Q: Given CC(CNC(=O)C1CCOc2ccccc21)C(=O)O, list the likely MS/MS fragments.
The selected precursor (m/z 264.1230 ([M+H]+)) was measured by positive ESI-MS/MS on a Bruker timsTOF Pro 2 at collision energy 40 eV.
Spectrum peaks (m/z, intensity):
77.0393 41 C6H5+
79.0541 56 C6H7+
86.0602 46 C4H8NO+
103.0547 70 C8H7+
105.0701 734 C8H9+
115.0543 25 C9H7+
133.0653 999 C9H9O+
145.0652 39 C10H9O+
